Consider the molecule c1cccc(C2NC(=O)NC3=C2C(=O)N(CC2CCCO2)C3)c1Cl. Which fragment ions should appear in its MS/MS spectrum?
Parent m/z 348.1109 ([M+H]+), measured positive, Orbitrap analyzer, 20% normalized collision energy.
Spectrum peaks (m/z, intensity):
[348.1110, 100] | [276.0537, 3] | [264.0534, 20] | [236.1030, 5] | [152.0454, 4] | [85.0645, 4]
